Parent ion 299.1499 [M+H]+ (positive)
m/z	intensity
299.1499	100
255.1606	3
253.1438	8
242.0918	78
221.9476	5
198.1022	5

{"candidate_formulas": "C12H23FO7 (-0.5 ppm), C16H18N4O2 (-1.2 ppm), C13H27FO2S2 (-3.4 ppm), C10H24Cl2N6 (-4.4 ppm); 15 CHNOPSFCl formulas within 5 ppm", "formula": "C16H18N4O2", "precursor_ion": "C16H19N4O2+", "neutral_losses": "CO2 (carbon dioxide) to 255.1606, CH2O2 (formic acid (or H2O + CO)) to 253.1438", "rdbe": "10", "smiles": "CN1CCN(c2nc(C(=O)O)cc(-c3ccccc3)n2)CC1", "name": "2-(4-methylpiperazin-1-yl)-6-phenylpyrimidine-4-carboxylic acid", "instrument": "Orbitrap ID-X", "collision_energy": "NCE 20"}
